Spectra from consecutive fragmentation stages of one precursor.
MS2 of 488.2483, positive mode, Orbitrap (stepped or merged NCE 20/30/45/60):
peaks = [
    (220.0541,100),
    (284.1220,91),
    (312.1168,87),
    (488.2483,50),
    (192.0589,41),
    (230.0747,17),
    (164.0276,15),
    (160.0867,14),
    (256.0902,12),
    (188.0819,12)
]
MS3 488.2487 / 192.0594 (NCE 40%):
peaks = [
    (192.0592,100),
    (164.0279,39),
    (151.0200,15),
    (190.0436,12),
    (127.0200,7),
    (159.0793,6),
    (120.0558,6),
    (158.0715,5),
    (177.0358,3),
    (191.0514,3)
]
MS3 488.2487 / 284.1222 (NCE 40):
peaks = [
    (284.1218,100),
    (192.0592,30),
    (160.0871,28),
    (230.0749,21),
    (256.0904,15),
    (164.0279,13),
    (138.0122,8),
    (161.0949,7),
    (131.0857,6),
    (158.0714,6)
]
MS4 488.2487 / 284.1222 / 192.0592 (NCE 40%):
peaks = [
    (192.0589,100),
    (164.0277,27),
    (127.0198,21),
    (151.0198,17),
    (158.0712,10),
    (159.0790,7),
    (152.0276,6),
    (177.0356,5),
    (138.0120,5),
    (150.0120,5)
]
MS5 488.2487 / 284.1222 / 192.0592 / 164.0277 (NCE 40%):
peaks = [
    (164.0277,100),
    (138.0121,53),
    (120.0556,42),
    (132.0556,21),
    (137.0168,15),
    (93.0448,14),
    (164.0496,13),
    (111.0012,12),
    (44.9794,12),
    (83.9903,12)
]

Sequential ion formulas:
C28H34N5OS+, minus C19H24N2O gives C9H10N3S+
C28H34N5OS+, minus C12H16N2O gives C16H18N3S+, minus C7H8 gives C9H10N3S+, minus C2H4 gives C7H6N3S+
{"adduct": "[M+H]+", "formula": "C28H33N5OS", "name": "2-{3-[4-(3-METHYLPHENYL)PIPERAZINE-1-CARBONYL]PIPERIDIN-1-YL}-3-[(4-METHYLPHENYL)SULFANYL]PYRAZINE", "smiles": "Cc1ccc(Sc2nccnc2N2CCCC(C(=O)N3CCN(c4cccc(C)c4)CC3)C2)cc1"}
